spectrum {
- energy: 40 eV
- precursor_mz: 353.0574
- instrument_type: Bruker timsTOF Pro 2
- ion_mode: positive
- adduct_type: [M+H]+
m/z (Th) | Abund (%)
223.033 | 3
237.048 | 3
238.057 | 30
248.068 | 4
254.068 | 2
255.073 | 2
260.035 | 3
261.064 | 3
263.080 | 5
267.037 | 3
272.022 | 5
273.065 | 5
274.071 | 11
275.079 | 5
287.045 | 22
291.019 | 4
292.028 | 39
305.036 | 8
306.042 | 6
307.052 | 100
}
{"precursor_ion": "C16H12F3N2O2S+", "fragments": "307.052 C15H10F3N2S+; 306.042 C15H10F2NO2S+; 305.036 C15H8F3N2S+; 292.028 C14H7F3N2S+; 291.019 C14H6F3N2S+; 287.045 C15H9F2N2S+; 272.022 C14H6F2N2S+; 263.080 C14H10F3N2+", "formula": "C16H11F3N2O2S", "rdbe": "11", "groups": "carboxylic acid, nitrile, thioether, benzene ring, pyridine, trifluoromethyl", "smiles": "Cc1ccc(-c2cc(C(F)(F)F)c(C#N)c(SCC(=O)O)n2)cc1"}
